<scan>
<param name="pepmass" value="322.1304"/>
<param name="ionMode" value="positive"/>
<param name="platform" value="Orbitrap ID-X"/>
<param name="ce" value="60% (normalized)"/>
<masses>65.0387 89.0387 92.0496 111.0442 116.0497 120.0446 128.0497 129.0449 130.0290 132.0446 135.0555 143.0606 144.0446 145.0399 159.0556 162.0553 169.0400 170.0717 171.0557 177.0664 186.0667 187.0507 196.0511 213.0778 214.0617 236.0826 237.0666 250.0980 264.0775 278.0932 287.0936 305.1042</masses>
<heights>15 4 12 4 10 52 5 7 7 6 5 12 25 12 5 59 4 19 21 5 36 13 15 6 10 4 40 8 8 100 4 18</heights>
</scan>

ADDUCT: [M+H]+
NEUTRAL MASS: 321.1226
PRECURSOR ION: C17H16N5O2+
FRAGMENTS: 186.0667 C10H8N3O+, 171.0557 C10H7N2O+, 120.0446 C7H6NO+
FORMULA: C17H15N5O2
GROUPS: amide; phenol; aniline nitrogen; benzene ring; pyrimidine
SMILES: NC(=O)c1ccccc1Nc1ccnc(Nc2cccc(O)c2)n1
